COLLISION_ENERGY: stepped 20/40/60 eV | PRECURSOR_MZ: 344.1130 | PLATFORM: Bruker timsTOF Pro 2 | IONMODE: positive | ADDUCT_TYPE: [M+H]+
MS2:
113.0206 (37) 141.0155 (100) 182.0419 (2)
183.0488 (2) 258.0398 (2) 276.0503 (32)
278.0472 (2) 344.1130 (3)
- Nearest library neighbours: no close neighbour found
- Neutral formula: C16H19F2NO3S
- Major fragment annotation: 276.0503 C11H12F2NO3S+, 141.0155 C7H3F2O+, 113.0206 C6H3F2+
- Which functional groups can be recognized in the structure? amide, sulfone, benzene ring, aryl fluoride
- Tentative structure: C1CS(=O)(=O)CC1N(C(=O)c1cc(F)cc(F)c1)C1CCCC1
